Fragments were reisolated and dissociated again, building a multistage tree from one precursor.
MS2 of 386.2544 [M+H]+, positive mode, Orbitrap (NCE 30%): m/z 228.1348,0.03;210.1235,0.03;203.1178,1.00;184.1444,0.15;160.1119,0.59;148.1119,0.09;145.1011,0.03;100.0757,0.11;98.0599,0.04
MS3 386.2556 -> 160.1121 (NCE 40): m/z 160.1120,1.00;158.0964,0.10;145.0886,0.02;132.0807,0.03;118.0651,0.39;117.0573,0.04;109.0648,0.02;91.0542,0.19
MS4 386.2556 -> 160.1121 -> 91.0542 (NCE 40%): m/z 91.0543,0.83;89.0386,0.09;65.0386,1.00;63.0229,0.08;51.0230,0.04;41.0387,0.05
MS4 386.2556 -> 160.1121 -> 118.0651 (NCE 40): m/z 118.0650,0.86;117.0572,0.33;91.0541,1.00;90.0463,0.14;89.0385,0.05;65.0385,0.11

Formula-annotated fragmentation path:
C21H32N5O2+ -(C10H18N4O2)-> C11H14N+ -(C4H7N)-> C7H7+
C21H32N5O2+ -(C10H18N4O2)-> C11H14N+ -(C3H6)-> C8H8N+
Question: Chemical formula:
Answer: C21H31N5O2
Question: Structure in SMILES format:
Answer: N1(c2ccccc2CNC(=O)N2CCN(C(=O)N3CCCC3)CC2)CCCC1
